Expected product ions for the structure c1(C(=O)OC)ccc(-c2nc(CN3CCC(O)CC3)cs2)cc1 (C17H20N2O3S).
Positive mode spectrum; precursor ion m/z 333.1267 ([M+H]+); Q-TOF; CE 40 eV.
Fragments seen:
(70.9961;8);
(114.0921;2);
(162.0559;20);
(232.0433;100)
Collision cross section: 184.8
